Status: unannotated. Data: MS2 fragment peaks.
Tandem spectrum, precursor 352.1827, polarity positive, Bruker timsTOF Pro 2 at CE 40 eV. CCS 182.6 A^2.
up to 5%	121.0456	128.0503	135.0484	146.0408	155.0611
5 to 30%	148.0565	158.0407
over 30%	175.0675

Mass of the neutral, [M+H]+ basis: 352.1827 - 1.0073 = 351.1754 Da
Accurate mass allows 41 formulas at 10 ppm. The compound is C21H22FN3O (+2.1 ppm, 12 rings plus double bonds).
Fragment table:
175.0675 C10H8FN2+, loss of C11H15NO
158.0407 C10H5FN+, loss of C11H18N2O
Annotated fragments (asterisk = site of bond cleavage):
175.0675 *Cc1c[nH]nc1-c1ccccc1F
Everything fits {[3-(2-fluorophenyl)-1H-pyrazol-4-yl]methyl}({[(2R,3S)-2-phenyloxolan-3-yl]methyl})amine, C21H22FN3O, SMILES Fc1ccccc1-c1n[nH]cc1CNCC1CCOC1c1ccccc1.
